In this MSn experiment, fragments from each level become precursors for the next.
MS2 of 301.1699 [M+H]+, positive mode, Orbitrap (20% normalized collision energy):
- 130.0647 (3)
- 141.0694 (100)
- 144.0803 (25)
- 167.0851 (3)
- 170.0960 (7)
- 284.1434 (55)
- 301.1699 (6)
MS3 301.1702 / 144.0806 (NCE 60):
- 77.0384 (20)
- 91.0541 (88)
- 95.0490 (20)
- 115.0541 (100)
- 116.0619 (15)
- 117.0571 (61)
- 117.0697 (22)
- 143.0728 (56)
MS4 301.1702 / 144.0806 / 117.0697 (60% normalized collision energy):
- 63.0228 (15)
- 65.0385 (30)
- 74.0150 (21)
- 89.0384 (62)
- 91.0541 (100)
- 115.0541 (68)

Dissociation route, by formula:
C21H21N2+, minus C11H11N gives C10H10N+, minus CHN gives C9H9+
Identify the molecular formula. C21H20N2. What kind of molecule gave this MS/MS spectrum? Naphthalenes. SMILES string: c1ccc2c(CNCCc3c[nH]c4ccccc34)cccc2c1.
